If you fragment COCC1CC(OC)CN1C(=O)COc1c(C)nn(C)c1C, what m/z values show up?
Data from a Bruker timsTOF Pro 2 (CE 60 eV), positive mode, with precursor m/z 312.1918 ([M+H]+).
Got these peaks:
```
68.0503  29 = C4H6N+
71.0503  8 = C4H7O+
80.0504  81 = C5H6N+
82.0659  68 = C5H8N+
84.0453  9 = C4H6NO+
92.0502  39 = C6H6N+
94.0661  21 = C6H8N+
96.0817  8 = C6H10N+
97.0766  14 = C5H9N2+
98.0614  15 = C5H8NO+
100.0764  10 = C5H10NO+
109.0769  14 = C6H9N2+
110.0609  100 = C6H8NO+
112.0762  10 = C6H10NO+
123.0925  9 = C7H11N2+
124.0640  8 = C6H8N2O+
125.0717  15 = C6H9N2O+
127.0874  10 = C6H11N2O+
139.0870  7 = C7H11N2O+
142.0873  17 = C7H12NO2+
```
